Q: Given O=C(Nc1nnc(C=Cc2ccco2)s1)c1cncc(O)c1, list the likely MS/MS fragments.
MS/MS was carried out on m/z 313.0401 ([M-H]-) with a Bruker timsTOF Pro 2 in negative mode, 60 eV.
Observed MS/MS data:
94.029 (999), 119.025 (389), 162.031 (275), 92.013 (153)
